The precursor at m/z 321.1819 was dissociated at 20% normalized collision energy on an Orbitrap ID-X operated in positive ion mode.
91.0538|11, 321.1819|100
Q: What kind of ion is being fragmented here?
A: [M+H]+
Q: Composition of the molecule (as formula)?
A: C18H20N6
Q: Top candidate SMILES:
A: c1ccc(CN2CC3CN(c4ncnc5[nH]ncc45)CC3C2)cc1
